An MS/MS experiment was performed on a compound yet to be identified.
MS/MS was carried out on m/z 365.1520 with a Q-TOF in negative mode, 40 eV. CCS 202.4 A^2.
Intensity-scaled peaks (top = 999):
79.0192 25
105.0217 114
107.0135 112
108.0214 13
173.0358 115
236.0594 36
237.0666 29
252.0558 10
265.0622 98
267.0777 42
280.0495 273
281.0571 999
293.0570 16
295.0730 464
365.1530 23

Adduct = [M-H]-
Formula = C21H22N2O4
Groups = amide; lactam; methoxy; benzene ring
Smiles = C1CCC(Oc2ccc(C(=O)Nc3ccc4c(c3)C(=O)NC4)cc2OC)C1
